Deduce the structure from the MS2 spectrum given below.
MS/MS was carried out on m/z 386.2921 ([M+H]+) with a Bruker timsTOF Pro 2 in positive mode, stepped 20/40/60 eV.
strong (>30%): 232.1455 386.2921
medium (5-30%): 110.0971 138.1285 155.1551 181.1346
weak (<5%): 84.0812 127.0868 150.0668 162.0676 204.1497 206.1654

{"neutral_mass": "385.2842", "precursor_ion": "C22H36N5O+", "fragments": "232.1455 C13H18N3O+; 181.1346 C10H17N2O+; 155.1551 C9H19N2+; 138.1285 C9H16N+; 110.0971 C7H12N+", "diagnostic_ions": "84.0812 = tetrahydropyridinium (piperidine type)", "formula": "C22H35N5O", "smiles": "Cc1cc(NC(=O)NC2CCN(C3CCC3)CC2)cnc1N1CCCCC1C"}
